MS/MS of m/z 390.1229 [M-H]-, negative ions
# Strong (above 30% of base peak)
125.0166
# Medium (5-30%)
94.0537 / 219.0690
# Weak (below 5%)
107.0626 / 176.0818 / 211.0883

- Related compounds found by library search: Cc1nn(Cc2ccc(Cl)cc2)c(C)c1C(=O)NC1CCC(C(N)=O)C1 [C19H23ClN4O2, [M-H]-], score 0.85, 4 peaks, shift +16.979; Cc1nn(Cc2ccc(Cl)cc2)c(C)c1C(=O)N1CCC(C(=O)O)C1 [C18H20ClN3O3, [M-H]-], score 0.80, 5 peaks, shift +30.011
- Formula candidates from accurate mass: C19H22ClN3O4 (+0.7 ppm), C21H13N9 (+2.0 ppm), C16H26Cl2F3NO2 (+2.3 ppm), C11H19FN9O4P (+5.1 ppm), C18H22F4NO2P (-5.8 ppm); 128 CHNOPSFCl formulas within 10 ppm
- Give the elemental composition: C19H22ClN3O4
- Proposed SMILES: Cc1nn(Cc2ccccc2Cl)c(C)c1C(=O)N1CCOC(CC(=O)O)C1
- What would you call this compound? 2-(4-{1-[(2-chlorophenyl)methyl]-3,5-dimethyl-1H-pyrazole-4-carbonyl}morpholin-2-yl)acetic acid
- Which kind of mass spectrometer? Bruker timsTOF Pro 2
- Which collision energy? 60 eV
- Collision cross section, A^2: 199.2
